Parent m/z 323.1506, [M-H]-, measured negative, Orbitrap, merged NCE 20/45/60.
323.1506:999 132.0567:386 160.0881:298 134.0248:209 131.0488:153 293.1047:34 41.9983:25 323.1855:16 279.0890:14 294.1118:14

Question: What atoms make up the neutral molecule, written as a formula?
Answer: C18H20N4O2
Question: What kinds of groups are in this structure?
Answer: amide; benzene ring; pyridine; pyrazole
Question: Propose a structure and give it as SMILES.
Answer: CCOc1cccc(NC(=O)c2cc3cnn(CC)c3nc2C)c1
